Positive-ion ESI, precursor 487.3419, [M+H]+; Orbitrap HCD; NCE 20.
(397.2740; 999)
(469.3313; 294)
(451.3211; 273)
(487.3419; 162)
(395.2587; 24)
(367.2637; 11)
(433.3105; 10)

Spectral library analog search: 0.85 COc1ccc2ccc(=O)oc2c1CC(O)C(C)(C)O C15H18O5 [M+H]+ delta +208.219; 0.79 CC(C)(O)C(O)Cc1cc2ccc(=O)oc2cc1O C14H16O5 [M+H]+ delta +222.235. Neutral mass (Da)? 486.3345. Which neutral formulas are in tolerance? C30H46O5 (+0.2 ppm), C21H40F2N10O (-1.7 ppm), C24H47N4O4P (+2.3 ppm); 33 CHNOPSFCl formulas within 5 ppm. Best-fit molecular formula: C30H46O5. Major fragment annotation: 469.3313 C30H45O4+, 451.3211 C30H43O3+, 397.2740 C26H37O3+. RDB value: 8. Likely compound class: Triterpenoids. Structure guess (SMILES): CC(CC(O)C(O)C(C)(C)O)C1=C2C=CC3C4(C)CCC(=O)C(C)(C)C4CCC3(C)C2(C)CC1=O. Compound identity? 11-Anhydro-16-oxoalisol A.
